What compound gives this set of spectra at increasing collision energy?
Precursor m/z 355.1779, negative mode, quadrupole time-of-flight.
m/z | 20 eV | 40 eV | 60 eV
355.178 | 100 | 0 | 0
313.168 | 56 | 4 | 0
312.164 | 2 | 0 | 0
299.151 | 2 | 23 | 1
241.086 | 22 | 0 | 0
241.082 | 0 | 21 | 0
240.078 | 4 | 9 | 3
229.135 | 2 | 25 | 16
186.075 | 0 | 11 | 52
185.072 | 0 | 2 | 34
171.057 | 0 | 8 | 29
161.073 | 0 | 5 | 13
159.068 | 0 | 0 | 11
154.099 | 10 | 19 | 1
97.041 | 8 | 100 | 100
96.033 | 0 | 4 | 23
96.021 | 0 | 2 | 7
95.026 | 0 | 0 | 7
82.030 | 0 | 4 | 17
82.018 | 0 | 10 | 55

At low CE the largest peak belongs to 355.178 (C19H23N4O3-); by high CE, 97.041 (C4H5N2O-) is largest.
1. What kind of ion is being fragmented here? [M-H]-
2. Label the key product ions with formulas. 313.168 C17H21N4O2-; 299.151 C16H19N4O2-; 229.135 C14H17N2O-; 185.072 C11H9N2O-; 171.057 C10H7N2O-; 161.073 C9H9N2O-; 154.099 C7H12N3O-; 97.041 C4H5N2O-
3. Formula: C19H24N4O3
4. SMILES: C(CC)CC(Nc1ccc2c(c1)CCC(=O)N2)C(=O)Nc1cc(C)on1
5. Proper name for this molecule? N-(5-methyl-1,2-oxazol-3-yl)-2-[(2-oxo-1,2,3,4-tetrahydroquinolin-6-yl)amino]hexanamide
